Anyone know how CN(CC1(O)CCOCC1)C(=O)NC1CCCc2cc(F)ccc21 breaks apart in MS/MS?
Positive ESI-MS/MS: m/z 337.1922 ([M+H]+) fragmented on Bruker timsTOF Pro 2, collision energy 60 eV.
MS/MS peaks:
- 109.045(1000)
- 149.077(959)
- 134.053(229)
- 97.066(163)
- 110.097(113)
- 129.071(96)
- 147.062(89)
- 128.108(66)
- 79.054(55)
- 98.097(55)
- 128.062(51)
- 94.065(43)
- 133.045(36)
- 127.055(34)
Ion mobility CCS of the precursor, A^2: 183.0
